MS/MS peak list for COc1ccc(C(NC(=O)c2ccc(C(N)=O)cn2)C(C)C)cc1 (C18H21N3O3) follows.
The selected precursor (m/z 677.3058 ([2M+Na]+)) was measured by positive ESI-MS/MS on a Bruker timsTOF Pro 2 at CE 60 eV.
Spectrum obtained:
STRONG [over 30%]: 350.149 [C18H21N3NaO3+], 163.111
MEDIUM [5 to 30%]: 135.080
